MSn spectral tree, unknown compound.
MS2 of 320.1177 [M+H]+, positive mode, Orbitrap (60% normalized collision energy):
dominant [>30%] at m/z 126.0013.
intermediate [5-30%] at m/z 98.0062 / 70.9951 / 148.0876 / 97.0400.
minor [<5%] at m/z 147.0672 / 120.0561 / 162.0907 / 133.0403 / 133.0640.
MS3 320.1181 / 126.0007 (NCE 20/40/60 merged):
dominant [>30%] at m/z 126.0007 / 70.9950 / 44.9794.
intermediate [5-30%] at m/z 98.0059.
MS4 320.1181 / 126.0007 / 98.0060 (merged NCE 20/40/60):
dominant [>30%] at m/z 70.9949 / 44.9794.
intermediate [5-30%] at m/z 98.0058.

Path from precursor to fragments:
C14H18N5O2S+, minus C9H14N4O gives C5H4NOS+, minus CO gives C4H4NS+
{"formula": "C14H17N5O2S", "smiles": "COCc1ncsc1C(=O)N1CCN(c2cnccn2)CC1"}
